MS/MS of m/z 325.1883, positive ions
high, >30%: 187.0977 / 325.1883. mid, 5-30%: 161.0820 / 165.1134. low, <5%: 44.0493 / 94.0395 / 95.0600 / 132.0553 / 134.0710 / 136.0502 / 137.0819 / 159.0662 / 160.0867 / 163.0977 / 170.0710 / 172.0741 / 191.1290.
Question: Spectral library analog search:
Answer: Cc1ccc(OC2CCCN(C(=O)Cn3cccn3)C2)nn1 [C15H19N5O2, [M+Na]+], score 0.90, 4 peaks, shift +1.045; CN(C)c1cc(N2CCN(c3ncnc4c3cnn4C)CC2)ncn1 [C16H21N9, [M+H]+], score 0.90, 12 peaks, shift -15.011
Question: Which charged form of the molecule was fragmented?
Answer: [M+H]+
Question: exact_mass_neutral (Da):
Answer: 324.1811
Question: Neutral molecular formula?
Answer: C16H20N8
Question: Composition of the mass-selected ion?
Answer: C16H21N8+
Question: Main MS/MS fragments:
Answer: 191.1290 C10H15N4+; 187.0977 C10H11N4+; 165.1134 C8H13N4+; 161.0820 C8H9N4+; 137.0819 C6H9N4+; 134.0710 C7H8N3+
Question: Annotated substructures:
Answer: piperazine; pyrazole; pyrimidine
Question: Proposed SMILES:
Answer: CCNc1nccc(N2CCN(c3nccn4nccc34)CC2)n1
Question: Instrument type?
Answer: Orbitrap ID-X
Question: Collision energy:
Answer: NCE 20/45/60 merged
